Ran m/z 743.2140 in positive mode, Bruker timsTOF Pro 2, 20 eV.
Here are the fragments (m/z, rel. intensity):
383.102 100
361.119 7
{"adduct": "[2M+Na]+", "neutral_mass": "360.1121", "formula": "C18H17FN2O5", "fragments": "383.102 C18H17FN2NaO5+"}
